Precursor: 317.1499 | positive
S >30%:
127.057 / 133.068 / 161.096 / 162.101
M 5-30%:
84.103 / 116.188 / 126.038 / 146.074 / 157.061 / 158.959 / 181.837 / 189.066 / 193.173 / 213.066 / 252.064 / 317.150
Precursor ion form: [M+H]+. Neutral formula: C17H20N2O4. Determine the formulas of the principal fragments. 252.064 C15H10NO3+; 213.066 C12H9N2O2+; 189.066 C10H9N2O2+; 161.096 C11H13O+; 157.061 C6H9N2O3+; 146.074 C10H10O+. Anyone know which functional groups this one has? amide; alcohol; benzene ring. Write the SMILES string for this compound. Cc1onc(CO)c1C(=O)NC1CC(C)(C)Oc2ccccc21. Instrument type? Bruker timsTOF Pro 2. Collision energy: 20/40/60 eV combined. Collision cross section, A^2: 250.9.
